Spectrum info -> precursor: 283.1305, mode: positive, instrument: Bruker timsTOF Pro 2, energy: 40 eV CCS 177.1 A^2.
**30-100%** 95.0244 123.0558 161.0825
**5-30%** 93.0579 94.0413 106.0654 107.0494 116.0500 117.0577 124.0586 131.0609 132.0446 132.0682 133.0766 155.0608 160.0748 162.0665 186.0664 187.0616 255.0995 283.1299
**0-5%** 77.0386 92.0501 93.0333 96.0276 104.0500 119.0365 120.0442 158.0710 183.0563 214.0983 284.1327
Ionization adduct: [M+H]+. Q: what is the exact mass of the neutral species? 282.1229. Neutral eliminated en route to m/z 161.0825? C6H6N2O. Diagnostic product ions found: 77.0386 = phenyl. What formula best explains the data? C14H14N6O. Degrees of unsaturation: 11. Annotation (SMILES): n1(CC)cc(C(=O)Nc2ccc(-n3ccnn3)cc2)cn1.
